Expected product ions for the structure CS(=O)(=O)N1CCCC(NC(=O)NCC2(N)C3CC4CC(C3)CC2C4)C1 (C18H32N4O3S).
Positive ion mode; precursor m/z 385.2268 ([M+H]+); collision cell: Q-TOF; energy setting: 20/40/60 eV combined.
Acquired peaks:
m/z 84.082,"6"(C5H10N+)  91.055,"3"  105.071,"3"(C8H9+)  108.012,"2"(C2H6NO2S+)  119.086,"6"(C9H11+)  147.117,"4"(C11H15+)  162.059,"27"(C6H12NO2S+)  164.144,"100"(C11H18N+)  179.086,"16"  181.171,"13"(C11H21N2+)  205.065,"2"  368.202,"39"(C18H30N3O3S+)  385.229,"94"(C18H33N4O3S+).
CCS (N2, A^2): 184.3
